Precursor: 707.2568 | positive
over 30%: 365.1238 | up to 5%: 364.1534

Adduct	[2M+Na]+
Formula	C17H18N4O4
Precursor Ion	C34H36N8NaO8+
Instrument	Bruker timsTOF Pro 2
Collision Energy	20 eV
Ccs	268.9
